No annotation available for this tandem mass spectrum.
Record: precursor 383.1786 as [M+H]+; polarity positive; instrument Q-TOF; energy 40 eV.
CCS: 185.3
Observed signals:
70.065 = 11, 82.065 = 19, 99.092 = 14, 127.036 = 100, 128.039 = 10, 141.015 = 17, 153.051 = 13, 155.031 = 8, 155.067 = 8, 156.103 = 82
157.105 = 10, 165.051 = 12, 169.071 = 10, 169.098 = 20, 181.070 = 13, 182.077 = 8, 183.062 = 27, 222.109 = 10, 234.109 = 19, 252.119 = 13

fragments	234.109 C14H14F2N+; 183.062 C10H9F2O+; 169.098 C8H13N2O2+; 156.103 C8H14NO2+; 141.015 C7H3F2O+; 127.036 C7H5F2+; 99.092 C5H11N2+; 82.065 C5H8N+
formula	C19H24F2N2O4
groups	ester, lactam, methoxy, secondary amine, benzene ring, aryl fluoride
smiles	COC(=O)CCN1CCCC(NC2CCOC2c2ccc(F)c(F)c2)C1=O
